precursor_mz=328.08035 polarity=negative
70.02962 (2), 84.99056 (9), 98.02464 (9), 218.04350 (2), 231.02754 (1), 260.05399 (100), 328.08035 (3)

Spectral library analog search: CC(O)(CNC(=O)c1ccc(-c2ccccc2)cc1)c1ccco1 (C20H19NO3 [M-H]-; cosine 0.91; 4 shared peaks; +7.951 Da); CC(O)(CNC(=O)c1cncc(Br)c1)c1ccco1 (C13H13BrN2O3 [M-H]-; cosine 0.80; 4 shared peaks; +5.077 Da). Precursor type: [M-H]-. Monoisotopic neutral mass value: 329.0875. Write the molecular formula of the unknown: C15H14F3NO4. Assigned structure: c1cc(C(=O)NCC(C)(O)c2ccco2)ccc1OC(F)(F)F. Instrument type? Orbitrap ID-X. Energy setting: 30% (normalized).
